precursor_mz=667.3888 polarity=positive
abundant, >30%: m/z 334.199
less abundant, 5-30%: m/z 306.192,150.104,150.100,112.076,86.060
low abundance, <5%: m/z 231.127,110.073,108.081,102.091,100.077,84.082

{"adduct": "[2M+H]+", "formula": "C15H23N7O2", "precursor_ion": "C30H47N14O4+", "smiles": "CN(CCO)Cc1cn(C2CCCN(c3cnn(C)c3)C2=O)nn1", "instrument": "Bruker timsTOF Pro 2", "collision_energy": "stepped 20/40/60 eV", "ccs": "243.4"}
